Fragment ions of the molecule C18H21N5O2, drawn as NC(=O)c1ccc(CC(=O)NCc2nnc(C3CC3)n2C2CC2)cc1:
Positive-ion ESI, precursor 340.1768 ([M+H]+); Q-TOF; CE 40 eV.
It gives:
(162.103, 100) [C9H12N3+]
(145.029, 65) [C9H5O2+]
(179.130, 58) [C9H15N4+]
(150.104, 23) [C8H12N3+]
(134.065, 16)
(122.072, 13) [C6H8N3+]
(110.072, 8) [C5H8N3+]
(106.066, 6) [C7H8N+]
(205.109, 5) [C10H13N4O+]
(323.152, 4) [C18H19N4O2+]
(117.034, 4) [C8H5O+]
(94.065, 4) [C6H8N+]
(137.083, 4) [C6H9N4+]
(93.045, 3) [C5H5N2+]
(131.086, 3)
(147.080, 2)
Collision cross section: 171.4
